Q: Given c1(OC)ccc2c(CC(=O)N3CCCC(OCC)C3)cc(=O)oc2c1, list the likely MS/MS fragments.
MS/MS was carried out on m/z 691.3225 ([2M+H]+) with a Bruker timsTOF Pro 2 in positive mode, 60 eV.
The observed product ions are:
346.1647, 14% (C19H24NO5+) | 300.1238, 78% (C17H18NO4+) | 258.0770, 17% (C14H12NO4+) | 256.1335, 8% (C16H18NO2+) | 244.0608, 6% (C13H10NO4+) | 229.0496, 36% (C13H9O4+) | 217.0505, 35% (C12H9O4+) | 189.0542, 5% (C11H9O3+) | 156.1024, 12% (C8H14NO2+) | 130.1226, 9% (C7H16NO+) | 128.0709, 28% (C6H10NO2+) | 112.1120, 6% (C7H14N+) | 112.0766, 6% (C6H10NO+) | 110.0603, 20% (C6H8NO+) | 84.0813, 100% (C5H10N+)
Collision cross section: 252.7
